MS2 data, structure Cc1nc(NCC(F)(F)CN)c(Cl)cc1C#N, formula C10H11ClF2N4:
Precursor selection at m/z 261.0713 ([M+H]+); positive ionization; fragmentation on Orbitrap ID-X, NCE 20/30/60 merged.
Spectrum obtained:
244.045 ... 100, 180.032 ... 70, 261.071 ... 57, 224.039 ... 51, 123.995 ... 33, 241.065 ... 20, 221.059 ... 16, 168.032 ... 15, 74.040 ... 13, 151.006 ... 11, 94.046 ... 9, 106.053 ... 6, 204.032 ... 6, 153.021 ... 6, 188.062 ... 6
